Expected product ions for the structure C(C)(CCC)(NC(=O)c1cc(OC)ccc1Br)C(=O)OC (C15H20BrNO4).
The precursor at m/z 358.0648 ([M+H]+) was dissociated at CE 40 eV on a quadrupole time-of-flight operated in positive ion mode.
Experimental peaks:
78.047:12 154.950:8 169.936:11 184.960:33 212.955:100
Ion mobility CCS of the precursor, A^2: 170.3
